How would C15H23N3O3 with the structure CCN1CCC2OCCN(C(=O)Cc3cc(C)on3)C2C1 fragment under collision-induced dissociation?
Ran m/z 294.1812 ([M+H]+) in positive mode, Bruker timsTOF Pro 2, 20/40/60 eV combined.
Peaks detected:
peak_mz, int, annotation
82.066, 4, C5H8N+
84.082, 3, C5H10N+
96.045, 8, C5H6NO+
98.097, 8, C6H12N+
108.081, 2, C7H10N+
110.097, 20, C7H12N+
114.092, 7, C6H12NO+
123.056, 12, C6H7N2O+
124.040, 13, C6H6NO2+
167.082, 10, C8H11N2O2+
171.150, 65, C9H19N2O+
294.182, 100, C15H24N3O3+
Ion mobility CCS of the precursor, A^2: 167.2
